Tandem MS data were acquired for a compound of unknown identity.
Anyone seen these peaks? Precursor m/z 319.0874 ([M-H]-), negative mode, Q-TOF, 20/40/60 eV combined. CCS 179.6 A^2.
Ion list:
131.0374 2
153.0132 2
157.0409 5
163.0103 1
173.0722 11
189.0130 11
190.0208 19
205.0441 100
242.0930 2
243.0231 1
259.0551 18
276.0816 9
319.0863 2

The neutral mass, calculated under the [M-H]- assumption, is 319.0874 + 1.0073 = 320.0947 Da.
Of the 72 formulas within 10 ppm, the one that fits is C14H16N4O3S (+1.1 ppm, RDBE 9).
Assigned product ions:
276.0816 C13H14N3O2S-, loss of isocyanic acid (CHNO)
259.0551 C13H11N2O2S-, loss of CH4N2O
205.0441 C10H9N2OS-, loss of C4H6N2O2
190.0208 C9H6N2OS-, loss of C5H9N2O2
189.0130 C9H5N2OS-, loss of C5H10N2O2
173.0722 C10H9N2O-, loss of C4H6N2O2S
157.0409 C9H5N2O-, loss of C5H10N2O2S
Observed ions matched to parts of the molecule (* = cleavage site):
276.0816 *NC(=O)CCSc1nccn1-c1cccc(OC)c1
259.0551 *C(=O)CCSc1nccn1-c1cccc(OC)c1
205.0441 *Sc1nccn1-c1cccc(OC)c1
190.0208 *Oc1cccc(-n2ccnc2S*)c1
Match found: C14H16N4O3S / COc1cccc(-n2ccnc2SCCC(=O)NC(N)=O)c1
